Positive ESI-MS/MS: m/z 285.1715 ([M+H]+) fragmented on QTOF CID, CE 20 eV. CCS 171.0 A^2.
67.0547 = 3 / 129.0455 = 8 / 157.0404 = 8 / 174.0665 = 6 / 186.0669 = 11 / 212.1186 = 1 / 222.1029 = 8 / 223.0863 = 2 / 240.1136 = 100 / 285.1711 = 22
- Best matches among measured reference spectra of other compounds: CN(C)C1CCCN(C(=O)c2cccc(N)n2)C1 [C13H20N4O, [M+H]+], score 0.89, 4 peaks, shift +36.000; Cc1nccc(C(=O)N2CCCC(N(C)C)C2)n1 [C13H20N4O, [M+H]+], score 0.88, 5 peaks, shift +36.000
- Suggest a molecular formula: C16H20N4O
- Parent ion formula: C16H21N4O+
- Can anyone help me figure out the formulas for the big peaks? 240.1136 C14H14N3O+; 186.0669 C10H8N3O+; 157.0404 C9H5N2O+
- List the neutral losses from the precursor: C2H7N (dimethylamine or ethylamine) to 240.1136
- Elucidated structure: C(CNC(=O)c1cnc2ccccc2n1)(C1CC1)N(C)C
